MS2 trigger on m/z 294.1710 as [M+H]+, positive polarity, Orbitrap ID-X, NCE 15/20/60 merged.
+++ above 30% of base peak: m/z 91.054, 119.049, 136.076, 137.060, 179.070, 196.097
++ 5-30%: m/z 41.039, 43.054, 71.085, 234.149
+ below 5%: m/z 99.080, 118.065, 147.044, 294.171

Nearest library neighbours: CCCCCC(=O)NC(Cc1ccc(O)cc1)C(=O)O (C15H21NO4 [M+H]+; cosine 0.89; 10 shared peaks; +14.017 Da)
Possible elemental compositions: C9H23N7O2S (+1.1 ppm), C14H28FNS2 (-3.4 ppm), C16H23NO4 (+3.5 ppm), C14H20FN5O (-5.0 ppm); 8 CHNOPSFCl formulas within 5 ppm
Formula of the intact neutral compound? C16H23NO4
Identity: Defensamide
Structure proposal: CCCCCC(=O)NC(Cc1ccc(O)cc1)C(=O)OC
